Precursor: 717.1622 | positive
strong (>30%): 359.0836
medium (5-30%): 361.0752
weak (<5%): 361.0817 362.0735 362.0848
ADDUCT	[2M+H]+
NEUTRAL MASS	358.0769
FORMULA	C13H18N4O4S2
INSTRUMENT	Bruker timsTOF Pro 2
COLLISION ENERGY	20 eV
